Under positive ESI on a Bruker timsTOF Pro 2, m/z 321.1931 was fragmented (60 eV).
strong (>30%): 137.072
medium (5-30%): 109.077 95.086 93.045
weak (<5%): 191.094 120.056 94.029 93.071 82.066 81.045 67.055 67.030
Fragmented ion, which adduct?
[M+H]+
Determine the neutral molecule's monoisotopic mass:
320.1848
Based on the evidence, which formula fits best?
C16H24N4O3
Structure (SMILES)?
O=C(NC1CCC(CO)CC1)c1cc(N2CCOCC2)ncn1
